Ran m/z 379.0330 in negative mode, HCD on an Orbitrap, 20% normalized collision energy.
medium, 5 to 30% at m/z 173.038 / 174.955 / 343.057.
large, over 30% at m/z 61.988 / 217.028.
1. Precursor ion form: [M+Cl]-
2. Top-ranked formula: C14H14F2N2O4S
3. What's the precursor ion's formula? C14H14ClF2N2O4S-
4. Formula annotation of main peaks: 343.057 C14H13F2N2O4S-
5. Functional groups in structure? ester; sulfonamide; benzene ring; aryl fluoride
6. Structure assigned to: 3,5-DIFLUOROBENZYL 2-ETHYL-5-METHYL-2H-1,2,6-THIADIAZINE-4-CARBOXYLATE 1,1-DIOXIDE
7. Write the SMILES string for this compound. CCN1C=C(C(=O)OCc2cc(F)cc(F)c2)C(C)=NS1(=O)=O
